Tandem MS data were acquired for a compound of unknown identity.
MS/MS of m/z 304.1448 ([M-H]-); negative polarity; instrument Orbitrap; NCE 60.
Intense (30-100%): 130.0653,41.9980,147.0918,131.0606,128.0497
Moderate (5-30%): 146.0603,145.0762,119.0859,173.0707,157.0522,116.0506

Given [M-H]-, one obtains M = 304.1448 + 1.0073 = 305.1521 Da.
Mass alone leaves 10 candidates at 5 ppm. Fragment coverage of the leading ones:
C9H17F2N9O -1.1 ppm, 91%
C14H19F4N3 +1.9 ppm, 57%
C19H19N3O -2.4 ppm, 98%
C12H16FN9 +2.6 ppm, 67%
Formula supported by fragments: C19H19N3O, -2.4 ppm, RDBE 12.
Observed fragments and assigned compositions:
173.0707 C10H9N2O-, loss of C9H9N
157.0522 C10H7NO-, loss of C9H11N2
147.0918 C9H11N2-, loss of C10H7NO
146.0603 C9H8NO-, loss of C10H10N2
145.0762 C9H9N2-, loss of C10H9NO
131.0606 C8H7N2-, loss of C11H11NO
130.0653 C9H8N-, loss of C10H10N2O
128.0497 C9H6N-, loss of C10H12N2O
41.9980 CNO-, loss of C18H18N2; cyanate
Fragment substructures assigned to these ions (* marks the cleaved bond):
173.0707 *NC(=O)Cc1c[nH]c2ccccc12
157.0522 *C(=O)Cc1c[nH]c2ccccc12
147.0918 *NN=Cc1ccc(C)cc1C
145.0762 *NN=Cc1ccc(C)cc1C
ID: Cc1ccc(C=NNC(=O)Cc2c[nH]c3ccccc23)c(C)c1  FORMULA: C19H19N3O
